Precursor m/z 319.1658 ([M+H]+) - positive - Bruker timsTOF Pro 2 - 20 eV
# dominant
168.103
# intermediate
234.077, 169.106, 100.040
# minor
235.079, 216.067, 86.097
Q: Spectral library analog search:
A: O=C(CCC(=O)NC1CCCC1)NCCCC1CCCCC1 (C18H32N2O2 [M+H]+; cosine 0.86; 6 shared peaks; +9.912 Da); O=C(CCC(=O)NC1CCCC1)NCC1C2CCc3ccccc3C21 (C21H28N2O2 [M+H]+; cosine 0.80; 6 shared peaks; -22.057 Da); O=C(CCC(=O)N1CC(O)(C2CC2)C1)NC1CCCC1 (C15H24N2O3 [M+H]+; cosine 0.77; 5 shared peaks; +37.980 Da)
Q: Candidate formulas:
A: C17H22N2O4 (+1.8 ppm), C15H27O5P (-3.4 ppm), C11H24F2N2O6 (-5.4 ppm), C17H23ClN4 (-8.2 ppm), C15H21F3N2O2 (+9.5 ppm); 33 CHNOPSFCl formulas within 10 ppm
Q: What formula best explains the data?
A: C17H22N2O4
Q: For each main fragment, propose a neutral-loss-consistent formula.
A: 234.077 C12H12NO4+; 216.067 C12H10NO3+; 168.103 C9H14NO2+; 100.040 C4H6NO2+
Q: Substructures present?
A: carboxylic acid, amide, benzene ring
Q: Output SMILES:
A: Cc1ccc(C(=O)O)cc1NC(=O)CCC(=O)NC1CCCC1
